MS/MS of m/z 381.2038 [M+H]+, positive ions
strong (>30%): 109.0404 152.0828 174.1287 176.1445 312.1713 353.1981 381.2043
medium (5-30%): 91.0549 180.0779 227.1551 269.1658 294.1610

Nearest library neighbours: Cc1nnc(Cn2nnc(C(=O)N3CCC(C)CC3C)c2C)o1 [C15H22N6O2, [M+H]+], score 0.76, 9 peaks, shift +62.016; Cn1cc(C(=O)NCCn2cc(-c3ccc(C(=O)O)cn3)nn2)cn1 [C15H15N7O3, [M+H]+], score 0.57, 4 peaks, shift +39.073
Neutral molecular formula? C20H24N6O2
Formula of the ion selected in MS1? C20H25N6O2+
RDBE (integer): 12
What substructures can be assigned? amide; benzene ring; piperidine
Propose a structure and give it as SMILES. C(c1nnc(C)o1)n1nnc(C(=O)N2CCC(Cc3ccccc3)CC2)c1C
Instrument: Bruker timsTOF Pro 2
Collision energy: 20/40/60 eV combined
CCS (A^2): 200.4
